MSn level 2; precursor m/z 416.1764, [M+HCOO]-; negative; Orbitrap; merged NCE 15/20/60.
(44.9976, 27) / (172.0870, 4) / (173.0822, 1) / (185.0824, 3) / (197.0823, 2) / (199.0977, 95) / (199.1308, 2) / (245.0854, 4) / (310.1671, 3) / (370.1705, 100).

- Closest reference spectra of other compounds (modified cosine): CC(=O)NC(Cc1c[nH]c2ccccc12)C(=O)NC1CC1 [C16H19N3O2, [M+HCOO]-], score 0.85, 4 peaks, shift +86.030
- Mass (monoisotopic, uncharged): 371.1780
- Formula: C19H25N5OS
- Give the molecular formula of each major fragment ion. 370.1705 C19H24N5OS-; 310.1671 C17H20N5O-; 185.0824 C10H9N4-
- Which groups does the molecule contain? amide; thioether; pyridine; imidazole
- Predicted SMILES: O=C(Cn1ccnc1-c1ccnc(N2CCSCC2)c1)NC1CCCC1
